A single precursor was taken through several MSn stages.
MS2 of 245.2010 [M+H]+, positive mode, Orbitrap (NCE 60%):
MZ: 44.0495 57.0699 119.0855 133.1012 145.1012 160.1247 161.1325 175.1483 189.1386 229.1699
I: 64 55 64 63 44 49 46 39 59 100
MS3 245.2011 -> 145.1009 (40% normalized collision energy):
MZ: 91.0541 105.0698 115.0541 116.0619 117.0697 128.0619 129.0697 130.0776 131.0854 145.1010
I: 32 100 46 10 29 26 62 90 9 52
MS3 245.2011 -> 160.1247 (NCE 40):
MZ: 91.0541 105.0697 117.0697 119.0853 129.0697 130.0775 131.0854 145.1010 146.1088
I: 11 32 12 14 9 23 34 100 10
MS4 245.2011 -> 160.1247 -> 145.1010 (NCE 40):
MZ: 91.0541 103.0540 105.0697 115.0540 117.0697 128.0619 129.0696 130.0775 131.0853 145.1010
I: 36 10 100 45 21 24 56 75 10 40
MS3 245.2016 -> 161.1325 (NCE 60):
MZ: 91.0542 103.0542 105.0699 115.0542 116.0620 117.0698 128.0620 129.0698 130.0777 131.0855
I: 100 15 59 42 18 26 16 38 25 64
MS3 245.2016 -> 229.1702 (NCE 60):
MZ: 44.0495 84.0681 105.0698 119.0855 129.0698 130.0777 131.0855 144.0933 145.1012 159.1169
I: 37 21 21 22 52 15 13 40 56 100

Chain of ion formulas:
C16H25N2+ -(C5H12N2)-> C11H13+
C16H25N2+ -(C4H9N2)-> C12H16+ -(CH3)-> C11H13+
C16H25N2+ -(C4H8N2)-> C12H17+
C16H25N2+ -(CH4)-> C15H21N2+
Q: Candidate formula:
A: C16H24N2
Q: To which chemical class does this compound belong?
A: Benzenoids > Benzene and substituted derivatives > Phenylpropanes
Q: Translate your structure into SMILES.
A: Cc1cc(C(C)(C)C)cc(C)c1CC1=NCCN1
Q: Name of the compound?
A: xylometazoline
